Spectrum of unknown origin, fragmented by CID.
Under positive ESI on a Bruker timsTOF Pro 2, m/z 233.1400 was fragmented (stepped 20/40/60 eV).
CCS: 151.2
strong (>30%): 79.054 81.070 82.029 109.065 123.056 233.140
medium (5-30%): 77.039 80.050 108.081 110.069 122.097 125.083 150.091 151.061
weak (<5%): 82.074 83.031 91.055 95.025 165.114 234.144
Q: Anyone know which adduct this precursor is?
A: [M+H-H2O]+
Q: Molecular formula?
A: C12H18N4O2
Q: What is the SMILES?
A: c1cn(C2CN(C(=O)CC(C)(O)C3CC3)C2)nn1
Q: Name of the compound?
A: 3-cyclopropyl-3-hydroxy-1-[3-(1H-1,2,3-triazol-1-yl)azetidin-1-yl]butan-1-one
